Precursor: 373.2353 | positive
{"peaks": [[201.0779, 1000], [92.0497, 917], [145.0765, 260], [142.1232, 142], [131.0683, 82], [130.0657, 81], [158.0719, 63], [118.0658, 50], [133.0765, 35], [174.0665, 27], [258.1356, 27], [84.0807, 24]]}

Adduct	[M+H]+
Formula	C19H28N6O2
Rdbe	9
Smiles	Cc1ccnc(-n2nccc2NC(=O)N(C)CCN2CC(C)OC(C)C2)c1
Name	1-{2-[(2R,6S)-2,6-dimethylmorpholin-4-yl]ethyl}-1-methyl-3-[1-(4-methylpyridin-2-yl)-1H-pyrazol-5-yl]urea
Instrument	Bruker timsTOF Pro 2
Collision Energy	60 eV
Ccs	195.6
